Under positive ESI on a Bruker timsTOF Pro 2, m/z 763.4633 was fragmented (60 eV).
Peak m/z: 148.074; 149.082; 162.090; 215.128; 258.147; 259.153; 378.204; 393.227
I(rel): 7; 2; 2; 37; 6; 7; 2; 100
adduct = [2M+Na]+
formula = C21H30N4O2
groups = amide; benzene ring; piperidine
smiles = Cc1cc(C)c(OCC(=O)N2CCCC(Cn3nc(C)nc3C)C2)c(C)c1
name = 1-{3-[(3,5-dimethyl-1H-1,2,4-triazol-1-yl)methyl]piperidin-1-yl}-2-(2,4,6-trimethylphenoxy)ethan-1-one
